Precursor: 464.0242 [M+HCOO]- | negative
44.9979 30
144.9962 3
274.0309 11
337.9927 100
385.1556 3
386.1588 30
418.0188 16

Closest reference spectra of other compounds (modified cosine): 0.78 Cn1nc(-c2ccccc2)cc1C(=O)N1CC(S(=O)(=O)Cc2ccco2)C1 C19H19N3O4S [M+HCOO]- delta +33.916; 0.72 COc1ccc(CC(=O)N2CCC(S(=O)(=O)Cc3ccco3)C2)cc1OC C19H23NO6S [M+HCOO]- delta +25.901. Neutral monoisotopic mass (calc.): 419.0264. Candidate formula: C16H18ClNO6S2. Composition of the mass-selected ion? C17H19ClNO8S2-. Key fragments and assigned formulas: 418.0188 C16H17ClNO6S2-; 337.9927 C11H13ClNO5S2-; 274.0309 C11H13ClNO3S-. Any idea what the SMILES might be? COc1ccc(S(=O)(=O)N2CCC(S(=O)(=O)Cc3ccco3)C2)cc1Cl. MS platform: Orbitrap ID-X. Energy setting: NCE 20%.
